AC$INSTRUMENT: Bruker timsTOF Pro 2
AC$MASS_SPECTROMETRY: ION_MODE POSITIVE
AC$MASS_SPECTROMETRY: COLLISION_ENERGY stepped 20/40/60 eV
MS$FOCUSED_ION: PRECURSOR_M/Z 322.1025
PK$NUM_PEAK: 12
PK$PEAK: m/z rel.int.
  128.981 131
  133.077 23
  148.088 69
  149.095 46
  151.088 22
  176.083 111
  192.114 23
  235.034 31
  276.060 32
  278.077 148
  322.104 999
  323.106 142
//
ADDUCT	[M+H]+
FORMULA	C15H16FN3O2S
SMILES	Cc1nc(N2CCOCC2)ccc1NC(=O)c1sccc1F
